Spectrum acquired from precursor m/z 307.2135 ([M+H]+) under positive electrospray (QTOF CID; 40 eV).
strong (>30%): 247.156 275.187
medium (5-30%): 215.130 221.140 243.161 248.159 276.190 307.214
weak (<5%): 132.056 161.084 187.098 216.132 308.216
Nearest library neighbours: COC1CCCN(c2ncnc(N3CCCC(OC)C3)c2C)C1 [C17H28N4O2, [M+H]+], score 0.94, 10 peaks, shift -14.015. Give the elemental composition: C16H26N4O2. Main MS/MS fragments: 275.187 C15H23N4O+, 247.156 C13H19N4O+, 243.161 C14H19N4+, 221.140 C11H17N4O+, 215.130 C12H15N4+. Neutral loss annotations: CH4O (methanol) to 275.187. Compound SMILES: COC1CCCN(c2cc(N3CCCC(OC)C3)ncn2)C1.
